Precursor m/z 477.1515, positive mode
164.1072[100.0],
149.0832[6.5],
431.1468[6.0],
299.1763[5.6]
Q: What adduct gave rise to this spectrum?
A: [M+H]+
Q: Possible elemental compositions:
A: C22H24N2O10 (+2.4 ppm), C17H26Cl2N8O4 (-2.5 ppm), C23H23ClF2N4O3 (+3.3 ppm), C23H22F6O4 (+4.2 ppm); 183 CHNOPSFCl formulas within 5 ppm
Q: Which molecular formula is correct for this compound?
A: C22H24N2O10
Q: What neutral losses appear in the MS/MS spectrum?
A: CH2O2 (formic acid (or H2O + CO)) to 431.1468
Q: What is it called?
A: BAPTA
Q: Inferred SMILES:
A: O=C(O)CN(CC(=O)O)c1ccccc1OCCOc1ccccc1N(CC(=O)O)CC(=O)O
Q: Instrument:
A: Orbitrap ID-X
Q: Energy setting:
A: NCE 20
